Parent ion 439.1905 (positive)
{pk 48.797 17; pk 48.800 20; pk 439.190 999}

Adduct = [M+H]+
Neutral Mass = 438.1838
Formula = C22H26N6O2S
Instrument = Orbitrap ID-X
Collision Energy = 20% (normalized)
